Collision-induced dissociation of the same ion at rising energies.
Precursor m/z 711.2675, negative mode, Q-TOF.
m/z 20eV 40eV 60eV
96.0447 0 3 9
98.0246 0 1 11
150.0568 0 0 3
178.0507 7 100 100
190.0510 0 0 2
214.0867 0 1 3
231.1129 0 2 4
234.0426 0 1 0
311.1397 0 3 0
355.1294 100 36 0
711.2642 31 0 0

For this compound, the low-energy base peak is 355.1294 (C19H19N2O5-) and the high-energy base peak is 178.0507 (C9H8NO3-).
- Determine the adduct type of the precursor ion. [2M-H]-
- Suggest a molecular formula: C19H20N2O5
- Candidate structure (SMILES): CCc1ccccc1N1CC(C(=O)NCc2ccc(C(=O)O)o2)CC1=O
